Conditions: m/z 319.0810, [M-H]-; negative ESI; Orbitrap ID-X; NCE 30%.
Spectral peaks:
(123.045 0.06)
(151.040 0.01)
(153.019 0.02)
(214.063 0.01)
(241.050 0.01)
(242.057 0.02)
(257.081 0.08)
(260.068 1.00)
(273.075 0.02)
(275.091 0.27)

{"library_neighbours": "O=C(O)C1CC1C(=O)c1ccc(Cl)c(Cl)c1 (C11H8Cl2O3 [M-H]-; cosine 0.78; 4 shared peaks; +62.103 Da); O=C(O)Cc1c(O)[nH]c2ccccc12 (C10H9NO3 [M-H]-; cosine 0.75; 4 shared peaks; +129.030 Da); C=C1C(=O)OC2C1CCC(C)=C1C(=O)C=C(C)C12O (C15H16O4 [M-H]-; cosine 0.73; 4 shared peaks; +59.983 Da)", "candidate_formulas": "C9H19ClF2N4O2S (-0.8 ppm), C10H17N4O6P (-0.9 ppm), C10H17FN6OS2 (-2.0 ppm), C10H21ClO9 (+2.7 ppm), C16H16O7 (-4.1 ppm); 39 CHNOPSFCl formulas within 5 ppm", "formula": "C16H16O7", "fragments": "275.091 C15H15O5-, 260.068 C14H12O5-, 257.081 C15H13O4-, 123.045 C7H7O2-", "class": "Diphenylethers", "groups": "carboxylic acid; phenol; alcohol; methoxy; benzene ring", "name": "barceloneic acid A", "smiles": "COc1cc(O)c(Oc2cc(C)cc(O)c2C(=O)O)c(CO)c1"}
